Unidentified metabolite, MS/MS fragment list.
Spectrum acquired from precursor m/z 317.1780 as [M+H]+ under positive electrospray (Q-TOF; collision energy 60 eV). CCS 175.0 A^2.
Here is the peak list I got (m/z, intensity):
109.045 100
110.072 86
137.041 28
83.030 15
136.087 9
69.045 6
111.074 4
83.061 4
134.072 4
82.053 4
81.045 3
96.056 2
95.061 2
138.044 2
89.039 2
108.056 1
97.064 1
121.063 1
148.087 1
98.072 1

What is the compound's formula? C17H21FN4O. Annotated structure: Cc1c(F)cccc1C(=O)NC1CCN(c2nccn2C)CC1.
